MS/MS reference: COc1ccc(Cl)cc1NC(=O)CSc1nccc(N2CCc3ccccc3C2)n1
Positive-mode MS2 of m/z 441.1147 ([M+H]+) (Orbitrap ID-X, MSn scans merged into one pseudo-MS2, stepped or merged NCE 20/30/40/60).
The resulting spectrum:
284.085 999 C15H14N3OS+
256.090 444 C14H14N3S+
117.070 213 C9H9+
169.089 197
441.114 87 C22H22ClN4O2S+
125.017 84 C5H5N2S+
197.107 60
115.054 44 C9H7+
168.081 42
210.103 39 C13H12N3+
144.081 37
132.081 33 C9H10N+
130.065 29 C9H8N+
81.045 28 C4H5N2+
198.115 27
83.060 26
167.073 24
98.006 23
